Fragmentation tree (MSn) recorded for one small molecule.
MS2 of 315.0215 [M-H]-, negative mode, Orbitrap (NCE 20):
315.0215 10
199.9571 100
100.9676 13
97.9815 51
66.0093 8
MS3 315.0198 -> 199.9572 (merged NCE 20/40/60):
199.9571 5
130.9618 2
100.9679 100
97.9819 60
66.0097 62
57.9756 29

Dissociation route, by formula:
C8H10F3N4O2S2- -(C5H9NO2)-> C3HF3N3S2-
Formula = C8H11F3N4O2S2
Smiles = CC(CO)CNC(=O)Nc1nnc(SC(F)(F)F)s1
